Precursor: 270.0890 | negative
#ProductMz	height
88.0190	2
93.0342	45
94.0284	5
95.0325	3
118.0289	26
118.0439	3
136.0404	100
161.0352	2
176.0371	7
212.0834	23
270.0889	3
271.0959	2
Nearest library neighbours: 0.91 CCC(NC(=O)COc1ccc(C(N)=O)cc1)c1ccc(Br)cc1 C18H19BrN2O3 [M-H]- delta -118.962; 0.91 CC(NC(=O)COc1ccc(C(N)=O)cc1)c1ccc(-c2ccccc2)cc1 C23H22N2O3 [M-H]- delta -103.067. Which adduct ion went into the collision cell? [M-H]-. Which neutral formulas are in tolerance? C14H13N3O3 (+2.2 ppm), C12H18NO4P (-3.9 ppm), C13H18ClNO3 (-4.6 ppm), C9H14ClN7O (+5.3 ppm); 25 CHNOPSFCl formulas within 10 ppm. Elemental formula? C14H13N3O3. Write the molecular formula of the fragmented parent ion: C14H12N3O3-. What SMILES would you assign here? NC(=O)c1ccc(OCC(=O)Nc2ccccn2)cc1. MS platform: Bruker timsTOF Pro 2. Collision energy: stepped 20/40/60 eV. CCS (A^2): 167.5.
